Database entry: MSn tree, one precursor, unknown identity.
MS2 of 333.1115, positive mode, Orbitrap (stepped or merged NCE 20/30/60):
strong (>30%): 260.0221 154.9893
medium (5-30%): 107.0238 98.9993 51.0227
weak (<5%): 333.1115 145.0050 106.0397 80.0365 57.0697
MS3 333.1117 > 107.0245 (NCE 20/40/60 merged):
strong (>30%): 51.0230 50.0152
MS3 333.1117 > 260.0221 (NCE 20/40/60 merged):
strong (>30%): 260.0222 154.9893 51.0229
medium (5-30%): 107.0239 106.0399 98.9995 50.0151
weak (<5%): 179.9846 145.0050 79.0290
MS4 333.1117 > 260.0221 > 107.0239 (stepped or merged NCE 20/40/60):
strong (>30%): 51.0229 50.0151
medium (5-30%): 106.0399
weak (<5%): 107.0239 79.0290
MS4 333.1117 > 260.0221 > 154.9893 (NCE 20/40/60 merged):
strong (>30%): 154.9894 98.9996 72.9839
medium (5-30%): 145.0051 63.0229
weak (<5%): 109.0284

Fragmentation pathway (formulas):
C16H18ClN4O2+ -(C11H15ClN2O)-> C5H3N2O+
C16H18ClN4O2+ -(C4H11N)-> C12H7ClN3O2+ -(C7H4ClNO)-> C5H3N2O+
Q: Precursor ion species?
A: [M+H]+
Q: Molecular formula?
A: C16H17ClN4O2
Q: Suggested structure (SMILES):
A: CC(C)CNC(=O)c1ccc(NC(=O)c2ccnnc2)cc1Cl
